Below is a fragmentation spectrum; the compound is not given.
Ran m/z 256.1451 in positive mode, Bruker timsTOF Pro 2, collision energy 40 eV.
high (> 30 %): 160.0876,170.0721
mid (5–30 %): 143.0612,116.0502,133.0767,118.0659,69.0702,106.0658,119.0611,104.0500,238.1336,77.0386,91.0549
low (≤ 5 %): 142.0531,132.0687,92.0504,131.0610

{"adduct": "[M+H]+", "neutral_losses": "H2O (water) to 238.1336", "formula": "C15H17N3O", "smiles": "O=C(Nc1ccn(-c2ccccc2)n1)C1CCCC1"}
